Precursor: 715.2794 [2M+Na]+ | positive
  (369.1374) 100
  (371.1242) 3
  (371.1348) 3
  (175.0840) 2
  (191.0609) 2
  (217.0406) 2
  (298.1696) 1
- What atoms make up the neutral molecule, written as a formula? C17H22N4O2S
- Connectivity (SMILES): CCOc1cc(CNC(=O)NC(c2nc(C)cs2)C2CC2)ccn1
- State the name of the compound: 3-[cyclopropyl(4-methyl-1,3-thiazol-2-yl)methyl]-1-[(2-ethoxypyridin-4-yl)methyl]urea
- Instrument: Bruker timsTOF Pro 2
- Collision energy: 40 eV
- Collision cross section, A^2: 252.1
